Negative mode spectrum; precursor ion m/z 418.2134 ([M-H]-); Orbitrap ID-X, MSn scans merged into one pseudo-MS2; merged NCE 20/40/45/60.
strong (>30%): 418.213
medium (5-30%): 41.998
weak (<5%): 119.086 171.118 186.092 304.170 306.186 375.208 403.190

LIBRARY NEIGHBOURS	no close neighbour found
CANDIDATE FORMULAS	C25H29N3O3 (-0.5 ppm), C20H38ClN3S2 (+2.6 ppm), C19H35Cl2N5O (-2.8 ppm), C18H34FN5OS2 (+4.3 ppm); 41 CHNOPSFCl formulas within 5 ppm
FORMULA	C25H29N3O3
FRAGMENTS	306.186 C21H24NO-; 41.998 CNO-
DIAGNOSTIC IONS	41.998 = cyanate
GROUPS	amide, imide, urea, benzene ring, piperidine
SMILES	Cc1ccc(CC2CCN(C(=O)c3ccc(C4(C)NC(=O)NC4=O)cc3)CC2)cc1C
